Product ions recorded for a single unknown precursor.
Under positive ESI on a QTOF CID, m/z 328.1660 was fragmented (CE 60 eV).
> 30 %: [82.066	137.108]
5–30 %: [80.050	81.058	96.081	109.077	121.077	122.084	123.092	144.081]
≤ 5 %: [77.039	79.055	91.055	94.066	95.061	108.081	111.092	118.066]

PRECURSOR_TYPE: [M+H]+
Peak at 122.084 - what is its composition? C7H10N2+
Lost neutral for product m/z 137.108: C10H9NO3
Informative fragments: 91.055 = benzyl/tropylium
Neutral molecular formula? C18H21N3O3
Does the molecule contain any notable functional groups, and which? carboxylic acid; amide; benzene ring; pyrazole
Elucidated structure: Cc1nn(C)c(C)c1C(C)C(=O)N1CC(C(=O)O)c2ccccc21
Annotated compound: 1-[2-(1,3,5-trimethyl-1H-pyrazol-4-yl)propanoyl]-2,3-dihydro-1H-indole-3-carboxylic acid
